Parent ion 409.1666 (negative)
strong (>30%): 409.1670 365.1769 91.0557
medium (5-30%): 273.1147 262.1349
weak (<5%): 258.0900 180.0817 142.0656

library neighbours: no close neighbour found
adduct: [M-H]-
neutral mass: 410.1743
formula: C25H22N4O2
fragments: 365.1769 C24H21N4-; 273.1147 C17H13N4-; 91.0557 C7H7-
neutral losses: CO2 (carbon dioxide) to 365.1769
name: 2-benzyl-4-[(1-methyl-1H-imidazol-4-yl)methylidene]-1H,2H,3H,4H-benzo[b]1,6-naphthyridine-10-carboxylic acid
smiles: Cn1cnc(C=C2CN(Cc3ccccc3)Cc3c2nc2ccccc2c3C(=O)O)c1
instrument: Bruker timsTOF Pro 2
collision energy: 20/40/60 eV combined
ccs: 209.4
